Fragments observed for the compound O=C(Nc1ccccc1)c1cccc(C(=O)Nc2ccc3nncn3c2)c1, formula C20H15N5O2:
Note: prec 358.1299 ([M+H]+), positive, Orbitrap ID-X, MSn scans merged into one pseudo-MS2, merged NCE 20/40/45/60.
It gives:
76.0307:20[C6H4+] 81.0446:13 104.0256:16[C7H4O+] 108.0555:38 115.0541:13 136.0505:16 149.0232:12 170.0600:56 191.0603:11[C13H7N2+] 210.0663:14 224.0707:23[C14H10NO2+] 237.0772:39[C13H9N4O+] 238.0611:10 265.0720:52[C14H9N4O2+] 283.0827:48 358.1294:100[C20H16N5O2+]
